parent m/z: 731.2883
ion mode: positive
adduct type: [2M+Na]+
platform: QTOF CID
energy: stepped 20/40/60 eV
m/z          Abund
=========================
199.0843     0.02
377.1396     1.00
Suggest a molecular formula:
C19H19FN4O2
Index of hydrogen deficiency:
12
Best-matching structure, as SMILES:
c1ccc(N(C)C(C)=O)c(NCc2nc(-c3ccc(F)c(C)c3)no2)c1
